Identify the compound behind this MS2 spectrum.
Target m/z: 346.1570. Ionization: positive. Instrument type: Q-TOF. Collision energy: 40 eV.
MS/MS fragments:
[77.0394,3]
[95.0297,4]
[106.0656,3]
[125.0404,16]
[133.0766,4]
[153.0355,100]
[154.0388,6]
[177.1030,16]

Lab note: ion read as [M+H]+, so M = 346.1570 - 1.0073 = 345.1497 Da.
Formula: C18H20FN3O3, +2.5 ppm, RDBE 10 (one of 58 candidates at 10 ppm).
The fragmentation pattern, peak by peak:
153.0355 C8H6FO2+, loss of C10H15N3O
133.0766 C8H9N2+, loss of C10H12FNO3
125.0404 C7H6FO+, loss of C11H15N3O2
95.0297 C6H4F+, loss of C12H17N3O3
Record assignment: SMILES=O1CCN(c2cccc(CNC(=O)c3ccc(F)c(OC)c3)n2)CC1; formula=C18H20FN3O3
